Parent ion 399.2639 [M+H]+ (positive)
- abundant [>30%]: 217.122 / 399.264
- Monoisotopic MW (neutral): 398.2569
- Best-fit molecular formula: C24H34N2O3
- Which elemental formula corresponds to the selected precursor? C24H35N2O3+
- Interpreted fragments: 217.122 C14H17O2+
- Give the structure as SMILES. O=C(c1ccc(OCC2CCCCC2)cc1)N1CC2(CCNCC2)C2COCC21
- Instrument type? Orbitrap ID-X
- Which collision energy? NCE 20
